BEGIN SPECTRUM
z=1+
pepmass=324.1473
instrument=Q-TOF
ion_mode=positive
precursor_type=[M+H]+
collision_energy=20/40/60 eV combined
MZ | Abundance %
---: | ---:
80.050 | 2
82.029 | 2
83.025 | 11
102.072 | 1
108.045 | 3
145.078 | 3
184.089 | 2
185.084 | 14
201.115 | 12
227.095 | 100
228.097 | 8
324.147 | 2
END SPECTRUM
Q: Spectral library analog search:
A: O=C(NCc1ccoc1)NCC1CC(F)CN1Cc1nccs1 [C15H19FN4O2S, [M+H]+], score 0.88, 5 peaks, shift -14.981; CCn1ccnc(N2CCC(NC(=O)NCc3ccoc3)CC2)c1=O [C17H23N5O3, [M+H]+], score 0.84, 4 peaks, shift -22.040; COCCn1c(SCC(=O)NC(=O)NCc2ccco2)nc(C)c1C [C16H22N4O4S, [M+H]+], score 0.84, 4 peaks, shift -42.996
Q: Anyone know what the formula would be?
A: C14H18FN5O3
Q: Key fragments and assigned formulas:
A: 227.095 C9H12FN4O2+, 201.115 C8H14FN4O+, 185.084 C7H10FN4O+
Q: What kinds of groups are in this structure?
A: urea; pyrrolidine; furan
Q: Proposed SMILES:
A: Cc1nnc(N2CC(F)CC2CNC(=O)NCc2ccoc2)o1
